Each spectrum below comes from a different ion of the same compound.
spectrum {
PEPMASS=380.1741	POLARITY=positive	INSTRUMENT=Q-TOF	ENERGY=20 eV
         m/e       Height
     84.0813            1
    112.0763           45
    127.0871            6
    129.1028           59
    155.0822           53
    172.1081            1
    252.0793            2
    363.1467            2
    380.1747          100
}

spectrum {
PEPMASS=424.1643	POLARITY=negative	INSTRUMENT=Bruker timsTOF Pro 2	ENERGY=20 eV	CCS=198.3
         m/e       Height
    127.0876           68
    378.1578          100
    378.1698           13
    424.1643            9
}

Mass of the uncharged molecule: 379.1668 from 380.1741 as [M+H]+, 379.1661 from 424.1643 as [M+HCOO]-.
Formula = C19H26ClN3O3
Fragments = from the [M+HCOO]- precursor, 378.1578 C19H25ClN3O3-; 127.0876 C6H11N2O-
Smiles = NC(=O)C1CCN(C(=O)NCC2(c3cccc(Cl)c3)CCOCC2)CC1
